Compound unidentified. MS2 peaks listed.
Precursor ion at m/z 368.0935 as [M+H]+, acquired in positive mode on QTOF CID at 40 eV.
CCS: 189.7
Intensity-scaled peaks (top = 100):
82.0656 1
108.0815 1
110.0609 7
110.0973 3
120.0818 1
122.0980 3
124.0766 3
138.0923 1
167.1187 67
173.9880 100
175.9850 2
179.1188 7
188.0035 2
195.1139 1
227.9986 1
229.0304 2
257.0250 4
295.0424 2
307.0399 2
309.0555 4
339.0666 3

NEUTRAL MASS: 367.0854
PRECURSOR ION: C17H20Cl2N3O2+
FORMULA: C17H19Cl2N3O2
GROUPS: lactam; tertiary amine; benzene ring; pyrrolidine; aryl chloride
SMILES: O=C1CC2(CCN(C3CCN(c4ccc(Cl)cc4Cl)C3=O)C2)CN1
